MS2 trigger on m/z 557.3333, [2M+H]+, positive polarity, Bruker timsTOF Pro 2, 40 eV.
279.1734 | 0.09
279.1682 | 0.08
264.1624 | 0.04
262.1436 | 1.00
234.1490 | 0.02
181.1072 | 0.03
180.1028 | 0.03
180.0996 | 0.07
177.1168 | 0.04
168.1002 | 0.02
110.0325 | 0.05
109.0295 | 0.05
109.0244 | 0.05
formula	C15H22N2O3
precursor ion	C30H45N4O6+
fragments	262.1436 C15H20NO3+; 109.0295 C6H5O2+
groups	amide, primary amine, pyrrolidine, furan
smiles	NCc1ccc(C(=O)N2CCC(C3CCOCC3)C2)o1
